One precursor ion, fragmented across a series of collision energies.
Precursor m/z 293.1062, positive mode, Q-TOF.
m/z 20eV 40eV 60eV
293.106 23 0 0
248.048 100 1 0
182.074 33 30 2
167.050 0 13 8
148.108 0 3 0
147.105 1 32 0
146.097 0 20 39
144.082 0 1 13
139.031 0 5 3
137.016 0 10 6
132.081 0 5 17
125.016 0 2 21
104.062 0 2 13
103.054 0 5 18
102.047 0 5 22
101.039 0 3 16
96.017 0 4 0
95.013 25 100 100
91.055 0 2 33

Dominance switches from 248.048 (C13H11ClNO2+) to 95.013 (C5H3O2+) across the collision energy range.
ADDUCT: [M+H]+
FORMULA: C15H17ClN2O2
SMILES: CN(C)CC(NC(=O)c1ccoc1)c1ccc(Cl)cc1
NAME: N-[1-(4-chlorophenyl)-2-(dimethylamino)ethyl]furan-3-carboxamide
